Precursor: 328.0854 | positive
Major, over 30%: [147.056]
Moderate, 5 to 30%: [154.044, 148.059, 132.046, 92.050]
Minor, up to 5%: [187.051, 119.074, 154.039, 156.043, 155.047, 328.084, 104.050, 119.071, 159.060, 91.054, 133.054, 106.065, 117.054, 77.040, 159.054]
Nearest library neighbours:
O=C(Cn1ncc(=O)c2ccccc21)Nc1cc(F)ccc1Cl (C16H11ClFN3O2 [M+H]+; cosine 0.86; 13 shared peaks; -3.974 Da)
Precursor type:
[M+H]+
Best-fit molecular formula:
C17H14ClN3O2
What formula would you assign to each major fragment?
154.044 C8H9ClN+; 147.056 C8H7N2O+; 132.046 C8H6NO+
What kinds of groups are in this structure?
amide, benzene ring, aryl chloride
SMILES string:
c12ccccc1n(CC(=O)Nc1cccc(Cl)c1C)ncc2=O
Instrument:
Bruker timsTOF Pro 2
CE:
40 eV
CCS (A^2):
176.9
